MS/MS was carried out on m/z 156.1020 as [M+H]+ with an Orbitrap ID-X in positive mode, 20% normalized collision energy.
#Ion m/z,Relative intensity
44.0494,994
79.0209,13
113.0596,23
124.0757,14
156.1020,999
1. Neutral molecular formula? C8H13NO2
2. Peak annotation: 44.0494 C2H6N+
3. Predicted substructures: ester, methoxy, tertiary amine
4. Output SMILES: COC(=O)C1=CCCN(C)C1
5. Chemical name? arecoline
6. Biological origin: Areca catechu
